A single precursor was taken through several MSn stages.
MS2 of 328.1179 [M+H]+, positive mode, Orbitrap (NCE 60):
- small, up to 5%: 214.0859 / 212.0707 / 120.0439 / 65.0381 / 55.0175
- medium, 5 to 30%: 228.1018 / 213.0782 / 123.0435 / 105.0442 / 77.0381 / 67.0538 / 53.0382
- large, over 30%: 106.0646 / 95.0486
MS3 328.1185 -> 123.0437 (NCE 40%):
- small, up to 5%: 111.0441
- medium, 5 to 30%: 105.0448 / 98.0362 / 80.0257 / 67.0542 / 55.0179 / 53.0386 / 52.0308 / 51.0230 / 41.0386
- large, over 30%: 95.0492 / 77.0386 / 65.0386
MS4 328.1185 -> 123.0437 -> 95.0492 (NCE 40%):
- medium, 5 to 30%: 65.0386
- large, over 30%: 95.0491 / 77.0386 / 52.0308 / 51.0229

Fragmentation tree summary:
C18H18NO5+ -(C11H11NO3)-> C7H7O2+ -(CO)-> C6H7O+
1. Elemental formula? C18H17NO5
2. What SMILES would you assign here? OC(=O)C1CC(=O)N(c2ccc(Oc3ccccc3OC)cc2)C1
